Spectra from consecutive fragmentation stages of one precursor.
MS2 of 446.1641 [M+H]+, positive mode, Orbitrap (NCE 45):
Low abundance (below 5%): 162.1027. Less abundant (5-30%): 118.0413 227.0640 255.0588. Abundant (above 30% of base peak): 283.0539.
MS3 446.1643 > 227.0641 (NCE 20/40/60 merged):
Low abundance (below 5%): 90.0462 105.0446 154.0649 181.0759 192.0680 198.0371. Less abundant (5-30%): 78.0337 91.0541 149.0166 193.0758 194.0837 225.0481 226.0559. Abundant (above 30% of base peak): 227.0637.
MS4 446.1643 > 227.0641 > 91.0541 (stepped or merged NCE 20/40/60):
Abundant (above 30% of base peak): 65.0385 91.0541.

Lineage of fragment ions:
C24H24N5O2S+ -(C11H13N3O2)-> C13H11N2S+ -(C6H4N2S)-> C7H7+
{"formula": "C24H23N5O2S", "name": "1-({4-[4-(PYRIDIN-2-YL)PIPERAZINE-1-CARBONYL]PHENYL}METHYL)-1H,2H,3H-PYRIDO[2,3-B][1,4]THIAZIN-2-ONE", "smiles": "O=C(c1ccc(CN2C(=O)CSc3ncccc32)cc1)N1CCN(c2ccccn2)CC1"}
